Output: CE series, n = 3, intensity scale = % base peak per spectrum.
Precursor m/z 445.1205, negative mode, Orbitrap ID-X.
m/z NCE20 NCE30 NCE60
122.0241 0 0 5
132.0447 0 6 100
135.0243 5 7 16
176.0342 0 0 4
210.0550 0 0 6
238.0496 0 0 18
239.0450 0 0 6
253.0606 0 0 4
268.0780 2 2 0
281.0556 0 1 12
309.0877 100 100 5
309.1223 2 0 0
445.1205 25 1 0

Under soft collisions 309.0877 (C17H13N2O4-) leads; under hard collisions 132.0447 (C8H6NO-) leads.
adduct: [M-H]-
fragments: 309.0877 C17H13N2O4-, 281.0556 C15H9N2O4-, 238.0496 C14H8NO3-, 132.0447 C8H6NO-
formula: C25H19FN2O5
smiles: O=C(Cc1ccc(F)cc1)Nc1c(C(=O)Nc2ccc3c(c2)OCCO3)oc2ccccc12
